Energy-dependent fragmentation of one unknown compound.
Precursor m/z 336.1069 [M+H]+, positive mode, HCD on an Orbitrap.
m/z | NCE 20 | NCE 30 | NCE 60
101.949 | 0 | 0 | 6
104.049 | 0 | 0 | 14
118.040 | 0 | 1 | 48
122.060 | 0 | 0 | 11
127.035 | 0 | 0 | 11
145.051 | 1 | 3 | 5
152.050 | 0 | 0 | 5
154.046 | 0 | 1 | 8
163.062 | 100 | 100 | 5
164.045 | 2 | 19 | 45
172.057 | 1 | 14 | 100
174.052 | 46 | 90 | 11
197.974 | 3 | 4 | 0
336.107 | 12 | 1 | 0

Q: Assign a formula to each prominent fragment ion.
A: 174.052 C8H7F3N+; 163.062 C7H7N4O+; 118.040 C6H4N3+; 104.049 C7H6N+
Q: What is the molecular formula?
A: C15H12F3N5O
Q: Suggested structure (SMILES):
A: CC(NC(=O)c1ccnc2ccnn12)c1ccc(C(F)(F)F)nc1
